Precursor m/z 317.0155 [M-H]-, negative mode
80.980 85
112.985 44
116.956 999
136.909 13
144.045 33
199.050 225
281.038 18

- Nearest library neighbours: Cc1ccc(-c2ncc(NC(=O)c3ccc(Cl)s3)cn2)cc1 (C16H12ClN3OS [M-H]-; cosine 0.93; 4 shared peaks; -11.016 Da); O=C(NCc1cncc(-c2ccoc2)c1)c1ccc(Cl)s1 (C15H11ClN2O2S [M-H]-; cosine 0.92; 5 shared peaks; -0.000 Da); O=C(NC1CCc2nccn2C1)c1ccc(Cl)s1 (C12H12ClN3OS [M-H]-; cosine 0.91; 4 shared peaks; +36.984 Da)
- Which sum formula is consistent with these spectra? C15H11ClN2O2S
- Ion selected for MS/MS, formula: C15H10ClN2O2S-
- Structural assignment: c1(C(=O)NCc2ccnc(-c3ccco3)c2)ccc(Cl)s1
- Which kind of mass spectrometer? Orbitrap ID-X
- CE: NCE 30%
